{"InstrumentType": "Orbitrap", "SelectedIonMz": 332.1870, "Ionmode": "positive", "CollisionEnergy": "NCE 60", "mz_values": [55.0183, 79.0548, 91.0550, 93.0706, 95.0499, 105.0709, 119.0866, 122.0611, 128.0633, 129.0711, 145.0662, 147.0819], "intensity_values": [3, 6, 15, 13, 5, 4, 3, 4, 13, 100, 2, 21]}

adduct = [M+H]+
formula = C19H25NO4
smiles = CC(C)c1ccccc1C(=O)NC1CCOC2(C1)CC(C(=O)O)C2
